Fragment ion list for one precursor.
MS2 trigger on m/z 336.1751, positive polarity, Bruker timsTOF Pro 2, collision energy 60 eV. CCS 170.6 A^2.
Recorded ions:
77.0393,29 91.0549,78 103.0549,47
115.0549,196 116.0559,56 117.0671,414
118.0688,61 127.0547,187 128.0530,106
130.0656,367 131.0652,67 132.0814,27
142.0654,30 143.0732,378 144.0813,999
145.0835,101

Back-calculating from [M+H]+, 336.1751 - 1.0073 yields a neutral mass of 335.1678 Da.
Q: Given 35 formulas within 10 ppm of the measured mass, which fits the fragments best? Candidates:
C15H19F2N7 +2.5 ppm, 80%
C17H25N3O2S +3.2 ppm, 98%
C19H23F2NO2 -5.6 ppm, 83%
C14H21N7O3 -8.2 ppm, 93%
C17H22FN3O3 +9.9 ppm, 91%
m/z 128.0530 fits C6H10NS+ from C17H25N3O2S but has no sub-formula in C14H21N7O3.
Fragment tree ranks C17H25N3O2S first (+3.2 ppm, RDBE 7).
Which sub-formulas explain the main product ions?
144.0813 C10H10N+, loss of C7H16N2O2S
143.0732 C10H9N+, loss of C7H17N2O2S
130.0656 C9H8N+, loss of C8H18N2O2S; indolylmethyl (quinolinium)
127.0547 C10H7+, loss of C7H19N3O2S
115.0549 C9H7+, loss of C8H19N3O2S
Annotation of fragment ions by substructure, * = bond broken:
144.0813 *CCc1c[nH]c2ccccc12
143.0732 *CCc1c[nH]c2ccccc12
130.0656 *Cc1c[nH]c2ccccc12
The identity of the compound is CN(C1CCCCC1)S(=O)(=O)NCCc1c[nH]c2ccccc12, formula C17H25N3O2S.
